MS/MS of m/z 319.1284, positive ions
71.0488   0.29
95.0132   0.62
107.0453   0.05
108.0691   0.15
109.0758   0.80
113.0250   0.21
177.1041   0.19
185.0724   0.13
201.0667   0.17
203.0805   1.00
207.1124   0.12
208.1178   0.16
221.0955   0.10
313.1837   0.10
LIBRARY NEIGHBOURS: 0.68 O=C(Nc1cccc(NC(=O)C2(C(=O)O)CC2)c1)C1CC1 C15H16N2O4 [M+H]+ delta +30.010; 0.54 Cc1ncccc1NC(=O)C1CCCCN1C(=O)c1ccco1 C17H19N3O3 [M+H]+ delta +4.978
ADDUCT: [M+H]+
CANDIDATE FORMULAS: C19H23ClS (+0.7 ppm), C16H18N2O5 (-1.4 ppm), C9H18N8O3S (-3.6 ppm); 57 CHNOPSFCl formulas within 10 ppm
FORMULA: C16H18N2O5
FRAGMENTS: 109.0758 C6H9N2+, 95.0132 C5H3O2+, 71.0488 C4H7O+
GROUPS: carboxylic acid; amide; benzene ring
NAME: 1-{[4-(oxolane-2-amido)phenyl]carbamoyl}cyclopropane-1-carboxylic acid
SMILES: O=C(Nc1ccc(NC(=O)C2(C(=O)O)CC2)cc1)C1CCCO1
INSTRUMENT: Bruker timsTOF Pro 2
COLLISION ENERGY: 40 eV
CCS: 182.9
